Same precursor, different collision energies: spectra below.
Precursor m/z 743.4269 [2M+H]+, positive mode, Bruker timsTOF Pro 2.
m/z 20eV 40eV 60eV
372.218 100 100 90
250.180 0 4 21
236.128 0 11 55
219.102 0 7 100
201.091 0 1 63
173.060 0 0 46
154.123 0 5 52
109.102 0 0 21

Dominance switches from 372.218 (C22H30NO4+) to 219.102 (C13H15O3+) across the collision energy range.
1. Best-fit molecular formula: C22H29NO4
2. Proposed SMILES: O1COc2ccc(C3(CNC(=O)CC4CC5CCC4C5)CCOCC3)cc21
3. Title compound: N-{[4-(1,3-dioxaindan-5-yl)oxan-4-yl]methyl}-2-{bicyclo[2.2.1]heptan-2-yl}acetamide
